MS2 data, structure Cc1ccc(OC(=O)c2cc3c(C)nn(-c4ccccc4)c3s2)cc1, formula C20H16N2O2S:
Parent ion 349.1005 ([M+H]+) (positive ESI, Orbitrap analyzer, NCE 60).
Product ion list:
strong (>30%): 181.0761 199.0326 [C11H7N2S+] 213.0483 [C12H9N2S+] 214.0563 [C12H10N2S+]
medium (5-30%): 91.0539 [C7H7+] 111.0134 137.0164 [C6H5N2S+] 169.0761 172.0213 173.0295 182.0837 209.0709 227.0280 [C12H7N2OS+]
